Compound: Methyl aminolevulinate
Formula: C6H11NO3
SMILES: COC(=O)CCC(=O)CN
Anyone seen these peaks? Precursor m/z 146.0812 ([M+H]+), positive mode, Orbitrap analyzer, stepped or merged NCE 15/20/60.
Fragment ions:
strong (>30%): 55.018 86.060 114.055
medium (5-30%): 43.018 59.049 68.049 87.044 129.055 146.081
weak (<5%): 41.039 44.013 53.038 60.044 69.033 72.044 96.044
